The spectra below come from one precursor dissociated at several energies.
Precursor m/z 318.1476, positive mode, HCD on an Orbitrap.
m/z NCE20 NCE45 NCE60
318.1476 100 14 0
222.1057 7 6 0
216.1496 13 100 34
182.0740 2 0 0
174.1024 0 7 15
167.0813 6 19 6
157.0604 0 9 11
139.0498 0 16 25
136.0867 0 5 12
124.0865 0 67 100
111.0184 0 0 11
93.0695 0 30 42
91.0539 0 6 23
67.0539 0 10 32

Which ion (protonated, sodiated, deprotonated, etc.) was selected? [M+H]+
Proposed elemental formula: C16H20ClN5
In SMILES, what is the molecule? Cc1ncnc(N2C3CCC2CC(n2cc(Cl)cn2)C3)c1C
